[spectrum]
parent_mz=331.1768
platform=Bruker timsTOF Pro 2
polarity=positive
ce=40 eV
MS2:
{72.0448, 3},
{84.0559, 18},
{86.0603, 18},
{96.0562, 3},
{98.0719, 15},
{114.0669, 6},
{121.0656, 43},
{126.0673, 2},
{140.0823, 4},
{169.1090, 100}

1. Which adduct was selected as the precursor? [M+H]+
2. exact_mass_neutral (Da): 330.1692
3. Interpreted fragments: 169.1090 C7H13N4O+, 140.0823 C6H10N3O+, 121.0656 C8H9O+, 114.0669 C4H8N3O+, 98.0719 C4H8N3+, 86.0603 C4H8NO+, 84.0559 C3H6N3+, 72.0448 C3H6NO+
4. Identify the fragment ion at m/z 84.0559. C3H6N3+
5. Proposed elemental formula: C17H22N4O3
6. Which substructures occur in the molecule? amide, methoxy, benzene ring, morpholine
7. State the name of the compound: 3-(4-methoxyphenyl)-1-[2-(4-methyl-4H-1,2,4-triazol-3-yl)morpholin-4-yl]propan-1-one
8. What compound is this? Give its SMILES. COc1ccc(CCC(=O)N2CCOC(c3nncn3C)C2)cc1
